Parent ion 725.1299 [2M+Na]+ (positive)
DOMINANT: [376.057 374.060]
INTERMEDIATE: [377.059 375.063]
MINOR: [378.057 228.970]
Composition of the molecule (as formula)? C17H18ClNO3S. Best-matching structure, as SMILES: COc1ccc(Cl)cc1S(=O)(=O)N1c2ccccc2CCC1C. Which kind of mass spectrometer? Bruker timsTOF Pro 2. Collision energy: 40 eV. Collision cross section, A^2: 247.5.
